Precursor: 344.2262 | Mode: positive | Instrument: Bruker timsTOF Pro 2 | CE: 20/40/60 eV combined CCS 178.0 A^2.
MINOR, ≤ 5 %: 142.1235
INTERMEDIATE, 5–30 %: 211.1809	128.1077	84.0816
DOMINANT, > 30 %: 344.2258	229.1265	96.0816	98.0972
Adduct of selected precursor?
[M+H]+
Precursor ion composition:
C16H28F2N5O+
Which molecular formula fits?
C16H27F2N5O
Annotated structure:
CC1CN(CC2CCCN2Cc2ncnn2CC(F)F)CC(C)O1
